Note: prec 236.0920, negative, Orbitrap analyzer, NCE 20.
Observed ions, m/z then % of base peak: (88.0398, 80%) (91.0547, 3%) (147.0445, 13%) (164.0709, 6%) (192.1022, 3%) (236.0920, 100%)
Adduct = [M-H]-
Formula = C12H15NO4
Class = Carboxylic acids and derivatives
Np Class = Amino acids and Peptides; Small peptides; Dipeptides
Smiles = CC(O)C(=O)NC(Cc1ccccc1)C(=O)O
Name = N-lactoyl-phenylalanine
